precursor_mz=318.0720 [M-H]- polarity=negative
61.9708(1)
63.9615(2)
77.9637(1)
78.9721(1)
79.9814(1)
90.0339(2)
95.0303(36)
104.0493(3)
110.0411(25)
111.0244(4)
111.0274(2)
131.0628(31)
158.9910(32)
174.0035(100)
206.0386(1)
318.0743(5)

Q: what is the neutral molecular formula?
C15H14FN3O2S
PRECURSOR_FORMULA:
C15H13FN3O2S-
Annotate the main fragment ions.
174.0035 C6H5FNO2S-; 95.0303 C6H4F-
Candidate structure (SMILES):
Cc1cccc2nc(CNS(=O)(=O)c3ccc(F)cc3)cn12
Which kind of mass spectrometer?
Bruker timsTOF Pro 2
Collision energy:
40 eV
CCS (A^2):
174.3
